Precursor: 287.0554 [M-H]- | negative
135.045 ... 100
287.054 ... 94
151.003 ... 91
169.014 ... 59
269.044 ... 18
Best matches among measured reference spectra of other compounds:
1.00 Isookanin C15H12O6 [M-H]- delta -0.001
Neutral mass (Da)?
288.0634
Candidate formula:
C15H12O6
Annotate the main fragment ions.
269.044 C15H9O5-, 151.003 C7H3O4-, 135.045 C8H7O2-
Which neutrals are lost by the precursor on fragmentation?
H2O (water) to 269.044
Compound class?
Chalcones and dihydrochalcones
Metabolite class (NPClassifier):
Shikimates and Phenylpropanoids / Flavonoids
SMILES:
c1(O)c(C(=O)C=Cc2ccc(O)c(O)c2)ccc(O)c1O
What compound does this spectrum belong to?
Okanin
Organisms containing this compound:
Cacia confusa, Acacia confusa, Bidens pilosa, Bidens frondosa and others
Instrument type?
Orbitrap ID-X
Collision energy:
NCE 20
